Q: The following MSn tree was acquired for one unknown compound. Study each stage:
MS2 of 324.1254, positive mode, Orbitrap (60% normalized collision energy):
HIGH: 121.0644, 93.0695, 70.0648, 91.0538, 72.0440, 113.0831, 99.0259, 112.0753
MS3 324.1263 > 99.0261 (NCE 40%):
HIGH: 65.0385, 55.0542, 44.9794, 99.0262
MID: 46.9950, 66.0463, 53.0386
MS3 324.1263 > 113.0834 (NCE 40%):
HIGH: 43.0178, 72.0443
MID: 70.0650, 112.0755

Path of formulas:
C16H22NO4S+ -(C11H15NO4)-> C5H7S+
C16H22NO4S+ -(C10H11O3S)-> C6H11NO+
ADDUCT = [M+H]+
FORMULA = C16H21NO4S
SMILES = COC(=O)CSC1CCN(C(=O)COc2ccc(C)cc2)C1
